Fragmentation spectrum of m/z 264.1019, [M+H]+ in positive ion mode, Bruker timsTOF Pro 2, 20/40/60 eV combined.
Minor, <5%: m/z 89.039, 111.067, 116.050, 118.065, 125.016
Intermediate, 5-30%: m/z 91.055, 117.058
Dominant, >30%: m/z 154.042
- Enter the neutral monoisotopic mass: 263.0938
- Composition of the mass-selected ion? C12H15ClN5+
- Annotate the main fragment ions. 154.042 C8H9ClN+, 118.065 C8H8N+, 117.058 C8H7N+, 111.067 C4H7N4+, 91.055 C7H7+
- Identify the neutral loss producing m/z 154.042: C4H6N4
- Key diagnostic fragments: 125.016 = chlorobenzyl
- Give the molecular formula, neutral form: C12H14ClN5
- Anyone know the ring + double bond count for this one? 8
- Which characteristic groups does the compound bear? aniline nitrogen; benzene ring; aryl chloride
- Give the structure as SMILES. Cc1cccc(Cl)c1NCc1nnnn1C1CC1
- Compound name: 2-chloro-N-[(1-cyclopropyl-1H-1,2,3,4-tetrazol-5-yl)methyl]-6-methylaniline
